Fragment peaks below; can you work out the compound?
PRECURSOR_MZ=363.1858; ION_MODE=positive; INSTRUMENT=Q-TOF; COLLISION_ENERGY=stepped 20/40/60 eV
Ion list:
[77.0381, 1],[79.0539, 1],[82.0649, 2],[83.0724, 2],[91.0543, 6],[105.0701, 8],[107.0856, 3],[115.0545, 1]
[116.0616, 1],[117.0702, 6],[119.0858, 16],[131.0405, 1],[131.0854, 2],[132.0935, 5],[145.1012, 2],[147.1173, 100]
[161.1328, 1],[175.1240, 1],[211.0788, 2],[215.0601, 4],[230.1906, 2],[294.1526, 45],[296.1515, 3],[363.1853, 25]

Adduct [M+H]+ -> M = 363.1858 - 1.0073 = 362.1785 Da
Only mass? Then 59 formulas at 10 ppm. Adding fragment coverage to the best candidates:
C15H27FN4O3S -0.7 ppm, 97%
C13H21F3N8O -1.4 ppm, 97%
C16H20F2N8 +1.7 ppm, 95%
C18H26N4O2S +2.4 ppm, 97%
C23H23FN2O -2.5 ppm, 95%
Tied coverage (C18H26N4O2S / C13H21F3N8O). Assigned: C18H26N4O2S | +2.4 ppm | RDBE 8
Fragments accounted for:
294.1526 C16H24NO2S+, loss of C2H3N3
147.1173 C11H15+, loss of C7H12N4O2S
132.0935 C10H12+, loss of C8H15N4O2S
Which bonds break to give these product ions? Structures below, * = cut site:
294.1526 *C1CCCN(S(=O)(=O)c2c(C)c(C)c(C)c(C)c2C)C1
147.1173 *c1c(C)c(C)c(C)c(C)c1C
Output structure Cc1c(C)c(C)c(S(=O)(=O)N2CCCC(n3cncn3)C2)c(C)c1C, formula C18H26N4O2S.
